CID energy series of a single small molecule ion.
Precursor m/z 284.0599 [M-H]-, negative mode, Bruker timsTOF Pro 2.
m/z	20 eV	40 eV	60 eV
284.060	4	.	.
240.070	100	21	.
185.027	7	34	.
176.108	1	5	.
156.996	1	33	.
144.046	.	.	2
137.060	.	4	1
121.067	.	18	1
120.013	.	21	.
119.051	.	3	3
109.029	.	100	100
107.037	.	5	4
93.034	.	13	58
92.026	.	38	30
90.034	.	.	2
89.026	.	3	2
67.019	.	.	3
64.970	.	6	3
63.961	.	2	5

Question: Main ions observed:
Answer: 240.070 C11H14NO3S-, 185.027 C8H9O3S-, 156.996 C6H5O3S-, 121.067 C8H9O-, 120.013 C3H6NO2S-, 93.034 C6H5O-, 92.026 C6H4O-
Question: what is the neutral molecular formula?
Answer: C12H15NO5S
Question: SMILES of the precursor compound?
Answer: c1ccc(OCC)cc1S(=O)(=O)N1CC(C(=O)O)C1
